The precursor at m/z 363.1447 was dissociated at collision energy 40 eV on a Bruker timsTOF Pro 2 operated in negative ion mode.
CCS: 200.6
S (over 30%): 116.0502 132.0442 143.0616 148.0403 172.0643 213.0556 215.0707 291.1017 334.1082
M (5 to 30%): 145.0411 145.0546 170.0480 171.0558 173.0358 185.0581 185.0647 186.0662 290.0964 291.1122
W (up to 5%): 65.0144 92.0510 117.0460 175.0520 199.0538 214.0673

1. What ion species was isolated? [M-H]-
2. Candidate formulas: C13H25FN6OS2 (+1.2 ppm), C8H20F4N10S (-2.6 ppm), C20H20N4O3 (-4.3 ppm); 83 CHNOPSFCl formulas within 10 ppm
3. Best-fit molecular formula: C20H20N4O3
4. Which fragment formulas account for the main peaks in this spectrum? 334.1082 C18H14N4O3-, 186.0662 C10H8N3O-, 172.0643 C10H8N2O-, 171.0558 C10H7N2O-, 148.0403 C8H6NO2-, 143.0616 C9H7N2-, 132.0442 C8H6NO-, 116.0502 C8H6N-
5. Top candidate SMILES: CCOc1ccc(NC(=O)c2cc(C(N)=O)n(-c3ccccc3)n2)c(C)c1
